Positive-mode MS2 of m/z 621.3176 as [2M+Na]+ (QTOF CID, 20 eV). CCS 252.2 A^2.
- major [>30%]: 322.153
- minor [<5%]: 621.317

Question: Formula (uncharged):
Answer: C17H21N3O2
